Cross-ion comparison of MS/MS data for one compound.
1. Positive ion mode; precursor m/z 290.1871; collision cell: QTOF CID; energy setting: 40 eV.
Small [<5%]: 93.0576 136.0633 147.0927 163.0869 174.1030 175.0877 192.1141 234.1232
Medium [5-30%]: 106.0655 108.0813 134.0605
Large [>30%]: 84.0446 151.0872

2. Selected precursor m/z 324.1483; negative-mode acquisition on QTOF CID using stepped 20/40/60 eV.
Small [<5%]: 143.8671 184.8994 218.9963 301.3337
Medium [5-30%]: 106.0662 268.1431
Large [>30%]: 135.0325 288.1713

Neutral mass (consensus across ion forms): 289.1798 from 290.1871 as [M+H]+; 289.1789 from 324.1483 as [M+Cl]-
formula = C16H23N3O2
fragments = from the [M+H]+ precursor, 151.0872 C8H11N2O+; 134.0605 C8H8NO+; 108.0813 C7H10N+; 106.0655 C7H8N+; 84.0446 C4H6NO+
smiles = CCc1cncc(C(=O)NC2CC(=O)N(C(C)(C)C)C2)c1
